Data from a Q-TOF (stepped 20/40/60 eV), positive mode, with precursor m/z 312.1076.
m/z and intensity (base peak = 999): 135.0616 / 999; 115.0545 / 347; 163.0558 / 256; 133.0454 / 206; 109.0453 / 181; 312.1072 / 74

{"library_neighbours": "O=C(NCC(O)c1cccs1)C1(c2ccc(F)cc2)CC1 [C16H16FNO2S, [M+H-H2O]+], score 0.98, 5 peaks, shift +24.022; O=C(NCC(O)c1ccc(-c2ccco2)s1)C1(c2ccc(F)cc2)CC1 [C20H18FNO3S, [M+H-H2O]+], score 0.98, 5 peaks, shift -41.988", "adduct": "[M+H]+", "candidate_formulas": "C8H18FN7OS2 (+1.6 ppm), C11H17F3N3O2P (-2.3 ppm), C15H21NO2S2 (-3.4 ppm), C15H18FNO3S (+3.8 ppm), C12H16F3NO5 (+7.3 ppm); 39 CHNOPSFCl formulas within 10 ppm", "formula": "C15H18FNO3S", "smiles": "O=C(NC1CCS(=O)(=O)C1C)C1(c2ccccc2F)CC1"}
